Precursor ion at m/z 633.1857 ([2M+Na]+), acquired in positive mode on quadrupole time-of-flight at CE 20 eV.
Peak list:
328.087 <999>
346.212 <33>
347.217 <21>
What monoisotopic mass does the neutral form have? 305.0976. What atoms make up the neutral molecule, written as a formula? C15H13F2N3O2.
